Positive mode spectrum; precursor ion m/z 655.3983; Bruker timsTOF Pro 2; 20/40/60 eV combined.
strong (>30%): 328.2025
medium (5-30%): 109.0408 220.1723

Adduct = [2M+H]+
Formula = C19H25N3O2
Precursor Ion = C38H51N6O4+
Name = 4-[2-(4-methoxyphenyl)ethyl]-1-(3-methyl-1H-pyrazole-5-carbonyl)piperidine
Smiles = COc1ccc(CCC2CCN(C(=O)c3cc(C)n[nH]3)CC2)cc1
